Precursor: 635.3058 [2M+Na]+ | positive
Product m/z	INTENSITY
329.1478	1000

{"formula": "C16H22N2O4", "fragments": "329.1478 C16H22N2NaO4+", "instrument": "Bruker timsTOF Pro 2", "collision_energy": "40 eV", "ccs": "250.8"}
